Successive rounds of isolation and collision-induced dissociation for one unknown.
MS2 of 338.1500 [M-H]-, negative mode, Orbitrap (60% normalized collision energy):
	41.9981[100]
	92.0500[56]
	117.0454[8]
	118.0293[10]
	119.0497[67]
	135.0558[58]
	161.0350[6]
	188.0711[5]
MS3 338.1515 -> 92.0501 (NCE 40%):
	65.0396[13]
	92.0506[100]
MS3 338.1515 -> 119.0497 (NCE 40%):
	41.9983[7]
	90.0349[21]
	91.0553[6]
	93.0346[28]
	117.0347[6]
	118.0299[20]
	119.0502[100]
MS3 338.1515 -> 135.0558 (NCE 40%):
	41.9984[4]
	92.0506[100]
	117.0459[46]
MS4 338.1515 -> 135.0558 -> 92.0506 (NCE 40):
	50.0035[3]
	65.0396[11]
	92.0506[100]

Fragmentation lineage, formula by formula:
C19H20N3O3- -(C13H14N2O3)-> C6H6N-
C19H20N3O3- -(C11H13N3O2)-> C8H7O-
C19H20N3O3- -(C12H13NO2)-> C7H7N2O- -(CHNO)-> C6H6N-
1. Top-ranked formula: C19H21N3O3
2. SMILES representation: COc1ccc(C2CCN(C(=O)Nc3ccc(C(N)=O)cc3)C2)cc1
